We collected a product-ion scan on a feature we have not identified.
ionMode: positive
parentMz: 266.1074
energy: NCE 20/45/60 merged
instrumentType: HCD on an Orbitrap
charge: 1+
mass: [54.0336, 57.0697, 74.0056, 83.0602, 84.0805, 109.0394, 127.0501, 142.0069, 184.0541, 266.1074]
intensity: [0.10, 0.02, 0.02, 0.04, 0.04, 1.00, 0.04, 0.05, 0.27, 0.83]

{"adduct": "[M+H]+", "neutral_mass": "265.0997", "precursor_ion": "C11H16N5OS+", "fragments": "184.0541 C7H10N3OS+, 142.0069 C4H4N3OS+, 109.0394 C5H5N2O+, 83.0602 C4H7N2+", "diagnostic_ions": "57.0697 = butyl cation", "formula": "C11H15N5OS", "rdbe": "7", "groups": "amide; pyrazole", "smiles": "CC(C)Cc1nnc(NC(=O)c2ccnn2C)s1"}
